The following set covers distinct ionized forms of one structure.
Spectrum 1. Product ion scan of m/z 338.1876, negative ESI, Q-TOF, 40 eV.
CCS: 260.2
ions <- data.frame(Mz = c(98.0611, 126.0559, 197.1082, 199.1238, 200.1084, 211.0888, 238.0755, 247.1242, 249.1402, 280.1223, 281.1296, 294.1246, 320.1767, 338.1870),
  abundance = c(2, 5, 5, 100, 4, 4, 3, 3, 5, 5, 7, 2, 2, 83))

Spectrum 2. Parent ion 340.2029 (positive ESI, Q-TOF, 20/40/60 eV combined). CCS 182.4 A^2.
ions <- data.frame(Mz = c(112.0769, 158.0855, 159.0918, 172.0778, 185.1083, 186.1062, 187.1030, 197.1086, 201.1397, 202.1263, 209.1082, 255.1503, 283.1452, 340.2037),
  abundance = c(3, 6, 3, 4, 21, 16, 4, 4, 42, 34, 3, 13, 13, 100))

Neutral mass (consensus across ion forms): 339.1949 from 338.1876 as [M-H]-, 339.1956 from 340.2029 as [M+H]+
Question: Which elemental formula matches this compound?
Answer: C20H25N3O2
Question: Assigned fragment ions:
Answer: from the [M-H]- precursor, 281.1296 C17H17N2O2-; 280.1223 C17H16N2O2-; 249.1402 C17H17N2-; 199.1238 C13H15N2-; 126.0559 C6H8NO2-
Question: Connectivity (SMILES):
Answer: CCN1CC(C(=O)Nc2c(C(C)C)c(C)nc3ccccc23)CC1=O
